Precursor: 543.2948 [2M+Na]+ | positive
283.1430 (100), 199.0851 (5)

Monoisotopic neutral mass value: 260.1525. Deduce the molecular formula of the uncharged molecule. C15H20N2O2. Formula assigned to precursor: C30H40N4NaO4+. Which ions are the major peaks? 199.0851 C10H12N2NaO+. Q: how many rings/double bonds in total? 7. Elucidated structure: CC(C)c1ccc(C(=O)N2CCC23CCOC3)nc1. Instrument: Bruker timsTOF Pro 2. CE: stepped 20/40/60 eV. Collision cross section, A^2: 241.4.
